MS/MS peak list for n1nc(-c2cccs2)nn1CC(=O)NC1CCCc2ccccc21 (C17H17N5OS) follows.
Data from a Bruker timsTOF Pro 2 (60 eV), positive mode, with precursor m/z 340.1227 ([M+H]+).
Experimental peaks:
s (>30%): m/z 91.0546 [C7H7+]	131.0860 [C10H11+]
m (5-30%): m/z 110.0064	115.0547 [C9H7+]	116.0623 [C9H8+]	127.0546 [C10H7+]	128.0626 [C10H8+]	129.0699 [C10H9+]
w (<5%): m/z 103.0544 [C8H7+]	143.0854
